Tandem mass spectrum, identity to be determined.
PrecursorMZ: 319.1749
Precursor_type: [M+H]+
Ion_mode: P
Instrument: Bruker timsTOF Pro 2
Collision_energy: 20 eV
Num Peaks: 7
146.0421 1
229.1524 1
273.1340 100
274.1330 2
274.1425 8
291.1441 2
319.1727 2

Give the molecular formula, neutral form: C16H22N4O3. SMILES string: CCCN(CCC)C(=O)c1ccnc2c(C(=O)OCC)cnn12.
